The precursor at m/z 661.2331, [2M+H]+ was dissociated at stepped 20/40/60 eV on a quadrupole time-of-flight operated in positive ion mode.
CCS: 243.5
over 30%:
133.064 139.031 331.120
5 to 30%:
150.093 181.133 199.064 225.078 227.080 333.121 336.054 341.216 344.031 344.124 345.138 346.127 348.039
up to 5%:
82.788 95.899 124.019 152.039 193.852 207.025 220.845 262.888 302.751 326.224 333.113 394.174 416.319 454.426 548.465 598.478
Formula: C18H19ClN2O2
Smiles: Cc1cc(CNC(=O)NC2c3ccccc3CC2O)ccc1Cl
